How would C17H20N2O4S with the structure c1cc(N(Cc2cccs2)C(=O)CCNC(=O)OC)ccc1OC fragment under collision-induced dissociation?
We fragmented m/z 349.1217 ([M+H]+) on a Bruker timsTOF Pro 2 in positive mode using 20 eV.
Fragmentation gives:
MZ = 88.040 97.011 130.050 136.076 220.080
Rel. Int. = 4 100 15 3 2
